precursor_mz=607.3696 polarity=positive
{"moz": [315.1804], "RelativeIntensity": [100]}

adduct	[2M+Na]+
neutral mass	292.1899
formula	C15H24N4O2
precursor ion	C30H48N8NaO4+
instrument	Bruker timsTOF Pro 2
collision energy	stepped 20/40/60 eV
ccs	233.4
